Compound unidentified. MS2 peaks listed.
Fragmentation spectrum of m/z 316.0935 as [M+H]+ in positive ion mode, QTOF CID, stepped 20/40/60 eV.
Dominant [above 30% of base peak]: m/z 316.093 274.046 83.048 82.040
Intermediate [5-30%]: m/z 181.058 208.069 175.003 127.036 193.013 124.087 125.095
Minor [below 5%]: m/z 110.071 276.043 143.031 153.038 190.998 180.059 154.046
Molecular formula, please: C13H15F2N3O2S
Library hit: 2,4-difluoro-5-methyl-N-[1-(propan-2-yl)-1H-pyrazol-3-yl]benzene-1-sulfonamide
Give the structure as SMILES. Cc1cc(S(=O)(=O)Nc2ccn(C(C)C)n2)c(F)cc1F
